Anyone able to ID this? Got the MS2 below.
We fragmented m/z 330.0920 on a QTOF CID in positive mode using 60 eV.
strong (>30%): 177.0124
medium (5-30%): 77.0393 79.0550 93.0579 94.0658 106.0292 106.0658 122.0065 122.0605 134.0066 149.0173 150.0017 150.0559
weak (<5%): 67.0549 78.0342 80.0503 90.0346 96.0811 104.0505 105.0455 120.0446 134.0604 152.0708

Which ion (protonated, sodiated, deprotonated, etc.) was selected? [M+H]+
Characteristic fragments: 77.0393 = phenyl
What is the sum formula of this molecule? C16H15N3O3S
How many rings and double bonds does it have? 11
Proposed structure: O=C(Nc1ccc2scnc2c1)c1coc(C2CCOCC2)n1
